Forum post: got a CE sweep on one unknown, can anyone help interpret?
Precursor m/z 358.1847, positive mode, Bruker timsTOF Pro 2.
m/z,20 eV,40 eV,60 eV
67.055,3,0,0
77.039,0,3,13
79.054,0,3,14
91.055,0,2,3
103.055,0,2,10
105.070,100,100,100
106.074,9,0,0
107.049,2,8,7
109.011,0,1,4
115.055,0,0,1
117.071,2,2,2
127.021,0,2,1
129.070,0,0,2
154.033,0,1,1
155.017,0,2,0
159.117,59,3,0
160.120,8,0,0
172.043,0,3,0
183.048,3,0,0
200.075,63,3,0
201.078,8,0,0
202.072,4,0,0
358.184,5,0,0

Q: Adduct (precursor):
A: [M+H]+
Q: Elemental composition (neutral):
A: C21H27NO2S
Q: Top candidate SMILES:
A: CCS(=O)(=O)c1ccc(CNC(Cc2ccccc2C)C2CC2)cc1
